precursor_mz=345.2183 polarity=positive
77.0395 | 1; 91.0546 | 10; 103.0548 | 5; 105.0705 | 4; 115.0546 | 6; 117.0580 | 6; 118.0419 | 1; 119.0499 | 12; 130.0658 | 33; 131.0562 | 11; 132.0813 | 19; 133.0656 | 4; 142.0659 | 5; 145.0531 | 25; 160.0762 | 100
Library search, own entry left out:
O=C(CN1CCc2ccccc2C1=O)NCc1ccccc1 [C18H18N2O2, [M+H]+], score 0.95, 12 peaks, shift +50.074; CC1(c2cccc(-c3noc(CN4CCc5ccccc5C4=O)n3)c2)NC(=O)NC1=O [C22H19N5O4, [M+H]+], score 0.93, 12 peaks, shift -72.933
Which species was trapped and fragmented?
[M+H]+
Empirical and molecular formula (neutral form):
C20H28N2O3
Fragmentation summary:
160.0762 C10H10NO+; 145.0531 C9H7NO+; 130.0658 C9H8N+
Which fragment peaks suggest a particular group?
91.0546 = benzyl/tropylium
Resolved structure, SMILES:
CC(C)C1OCCCC1CNC(=O)CN1CCc2ccccc2C1=O
Instrument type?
Bruker timsTOF Pro 2
Which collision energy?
60 eV
Collision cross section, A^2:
186.8
